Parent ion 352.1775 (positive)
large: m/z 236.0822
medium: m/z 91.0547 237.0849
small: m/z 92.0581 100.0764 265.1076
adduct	[M+H]+
formula	C19H21N5O2
fragments	236.0822 C14H10N3O+, 100.0764 C5H10NO+, 91.0547 C7H7+
smiles	CN(C)C(=O)CCNC(=O)c1cnc2c(cnn2Cc2ccccc2)c1
name	3-({1-benzyl-1H-pyrazolo[3,4-b]pyridin-5-yl}formamido)-N,N-dimethylpropanamide
instrument	Bruker timsTOF Pro 2
collision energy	40 eV
ccs	195.2
